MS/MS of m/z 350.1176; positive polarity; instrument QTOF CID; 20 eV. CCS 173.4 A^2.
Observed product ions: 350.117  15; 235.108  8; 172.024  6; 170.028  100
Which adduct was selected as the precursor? [M+H]+. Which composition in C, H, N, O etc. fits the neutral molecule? C16H19N3O4S. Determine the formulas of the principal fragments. 235.108 C12H15N2O3+; 170.028 C7H8NO2S+. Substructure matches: amide, piperazine, furan, thiazole. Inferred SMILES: Cc1csc(=O)n1CCC(=O)N1CCN(C(=O)c2ccoc2)CC1.
